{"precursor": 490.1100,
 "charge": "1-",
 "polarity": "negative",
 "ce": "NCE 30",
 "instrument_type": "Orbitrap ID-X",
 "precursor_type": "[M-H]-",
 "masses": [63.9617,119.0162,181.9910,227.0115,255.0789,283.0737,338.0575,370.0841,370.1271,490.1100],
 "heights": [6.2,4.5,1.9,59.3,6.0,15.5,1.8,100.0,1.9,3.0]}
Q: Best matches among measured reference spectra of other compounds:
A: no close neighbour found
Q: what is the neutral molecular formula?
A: C22H25N3O6S2
Q: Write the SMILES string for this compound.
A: COc1ccc(N2C(=O)C(C)(C)CS2(=O)=O)cc1S(=O)(=O)NCCc1c[nH]c2ccccc12
